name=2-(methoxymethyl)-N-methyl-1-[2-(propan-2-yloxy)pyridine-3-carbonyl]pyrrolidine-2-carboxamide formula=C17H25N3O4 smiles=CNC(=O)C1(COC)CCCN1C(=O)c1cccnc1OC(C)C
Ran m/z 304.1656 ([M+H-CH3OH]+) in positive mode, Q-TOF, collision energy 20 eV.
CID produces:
mz=110.061 int=7; mz=122.024 int=36; mz=141.103 int=5; mz=164.071 int=66; mz=234.124 int=7; mz=262.119 int=100; mz=277.155 int=10; mz=304.166 int=85
CCS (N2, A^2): 167.5
